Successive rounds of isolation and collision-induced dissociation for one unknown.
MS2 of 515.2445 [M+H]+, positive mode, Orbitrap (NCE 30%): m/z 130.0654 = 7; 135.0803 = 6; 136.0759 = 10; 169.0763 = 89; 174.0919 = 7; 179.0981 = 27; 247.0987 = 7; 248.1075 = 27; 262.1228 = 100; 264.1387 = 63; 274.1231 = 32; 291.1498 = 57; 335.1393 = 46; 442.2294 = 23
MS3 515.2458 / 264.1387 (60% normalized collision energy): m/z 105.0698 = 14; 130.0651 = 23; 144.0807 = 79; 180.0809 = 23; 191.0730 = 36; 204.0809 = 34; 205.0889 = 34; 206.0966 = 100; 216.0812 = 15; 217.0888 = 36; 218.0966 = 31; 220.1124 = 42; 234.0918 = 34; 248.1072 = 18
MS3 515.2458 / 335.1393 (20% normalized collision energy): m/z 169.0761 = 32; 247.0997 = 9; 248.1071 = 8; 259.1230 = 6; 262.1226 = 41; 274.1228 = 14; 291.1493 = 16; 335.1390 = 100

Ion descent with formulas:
C30H32FN4O3+, minus C12H14FN3O2 gives C18H18NO+
C30H32FN4O3+, minus C10H13FN2 gives C20H19N2O3+
Question: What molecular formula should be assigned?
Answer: C30H31FN4O3
Question: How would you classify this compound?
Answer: Harmala alkaloids
Question: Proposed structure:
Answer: COc1ccc(C2NC(C(=O)O)Cc3c2[nH]c2ccccc32)cc1CN1CCN(c2ccccc2F)CC1
Question: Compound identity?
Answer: trans-Ned 19
